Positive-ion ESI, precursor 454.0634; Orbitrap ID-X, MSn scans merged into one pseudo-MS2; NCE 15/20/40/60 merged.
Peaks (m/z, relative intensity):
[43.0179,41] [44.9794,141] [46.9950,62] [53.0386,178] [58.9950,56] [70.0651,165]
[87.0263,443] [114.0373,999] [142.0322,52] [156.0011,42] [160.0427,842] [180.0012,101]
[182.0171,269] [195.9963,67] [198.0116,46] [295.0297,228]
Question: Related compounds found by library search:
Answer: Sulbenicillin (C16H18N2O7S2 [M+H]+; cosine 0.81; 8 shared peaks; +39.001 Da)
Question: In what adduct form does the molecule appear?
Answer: [M+H]+
Question: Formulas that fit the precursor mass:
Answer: C19H17ClFN3O5S (-0.1 ppm), C9H21Cl2F3N5O6P (+0.6 ppm), C14H20ClF4N3O3S2 (-2.1 ppm), C19H20Cl2F3NO2S (+3.8 ppm); 187 CHNOPSFCl formulas within 5 ppm
Question: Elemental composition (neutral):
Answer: C19H17ClFN3O5S
Question: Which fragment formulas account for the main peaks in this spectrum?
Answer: 182.0171 C9H6ClFN+; 160.0427 C6H10NO2S+; 114.0373 C5H8NS+; 87.0263 C4H7S+; 53.0386 C4H5+
Question: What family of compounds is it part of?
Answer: Carboxylic acids and derivatives / Amino acids, peptides, and analogues
Question: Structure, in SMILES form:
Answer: C1(C)(C)SC2C(NC(=O)c3c(-c4c(F)cccc4Cl)noc3C)C(=O)N2C1C(=O)O
Question: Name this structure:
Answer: Flucloxacillin
